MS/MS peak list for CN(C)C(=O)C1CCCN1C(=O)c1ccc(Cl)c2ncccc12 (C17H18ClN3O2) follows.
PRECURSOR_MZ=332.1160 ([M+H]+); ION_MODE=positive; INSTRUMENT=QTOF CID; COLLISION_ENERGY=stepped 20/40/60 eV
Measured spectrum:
#	m/z (Th)	int	ion
1	192.022	100	C10H7ClNO+
2	332.117	64	C17H19ClN3O2+
3	128.050	25	C9H6N+
4	163.019	22
5	164.026	18	C9H7ClN+
6	101.039	5
7	259.063	2	C14H12ClN2O+
8	156.045	2	C10H6NO+
Ion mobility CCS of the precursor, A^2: 175.4
